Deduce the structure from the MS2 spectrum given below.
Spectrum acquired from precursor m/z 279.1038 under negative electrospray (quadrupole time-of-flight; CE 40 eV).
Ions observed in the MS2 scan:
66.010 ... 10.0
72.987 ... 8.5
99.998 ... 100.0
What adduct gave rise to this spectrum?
[M-H]-
Give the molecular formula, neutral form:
C11H16N6OS
Structural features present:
urea; pyrazole
Resolved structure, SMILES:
Cc1nn(C(C)C)c(C)c1NC(=O)Nc1nncs1
